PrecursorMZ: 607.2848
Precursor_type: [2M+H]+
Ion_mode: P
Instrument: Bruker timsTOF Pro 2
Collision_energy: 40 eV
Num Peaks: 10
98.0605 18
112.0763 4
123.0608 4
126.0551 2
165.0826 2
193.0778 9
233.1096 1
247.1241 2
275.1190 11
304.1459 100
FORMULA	C16H18FN3O2
FRAGMENTS	304.1459 C16H19FN3O2+; 275.1190 C15H16FN2O2+; 123.0608 C8H8F+; 112.0763 C6H10NO+; 98.0605 C5H8NO+
SMILES	Fc1c(C)cccc1Cc1noc(C2(C)CCC(=O)NC2)n1
